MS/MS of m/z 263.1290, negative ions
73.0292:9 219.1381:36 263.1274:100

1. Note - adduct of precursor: [M-H]-
2. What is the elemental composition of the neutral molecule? C15H20O4
3. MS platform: Orbitrap ID-X
4. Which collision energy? NCE 20%
